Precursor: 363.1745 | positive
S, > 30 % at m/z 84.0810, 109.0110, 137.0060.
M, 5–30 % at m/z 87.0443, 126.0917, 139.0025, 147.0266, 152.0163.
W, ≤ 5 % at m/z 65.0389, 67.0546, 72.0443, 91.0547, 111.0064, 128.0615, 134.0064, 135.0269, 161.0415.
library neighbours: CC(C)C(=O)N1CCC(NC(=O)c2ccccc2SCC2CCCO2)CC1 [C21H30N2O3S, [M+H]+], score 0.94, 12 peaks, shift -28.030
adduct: [M+H]+
neutral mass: 362.1664
formula: C19H26N2O3S
fragments: 137.0060 C7H5OS+, 109.0110 C6H5S+, 84.0810 C5H10N+
groups: amide, thioether, benzene ring, piperidine
smiles: CC(=O)N1CCC(NC(=O)c2ccccc2SCC2CCCO2)CC1
instrument: Bruker timsTOF Pro 2
collision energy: 60 eV
ccs: 184.2
